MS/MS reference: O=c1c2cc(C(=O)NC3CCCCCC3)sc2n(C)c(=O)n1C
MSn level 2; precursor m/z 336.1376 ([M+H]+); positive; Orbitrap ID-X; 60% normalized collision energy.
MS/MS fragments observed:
strong (>30%): 223.0173 [C9H7N2O3S+] 165.9957 [C7H4NO2S+] 55.0542 [C4H7+]
medium (5-30%): 138.0008 197.0378 [C8H9N2O2S+] 112.0215 184.0063 140.0164 95.0603 240.0438 [C9H10N3O3S+] 69.0697 [C5H9+]
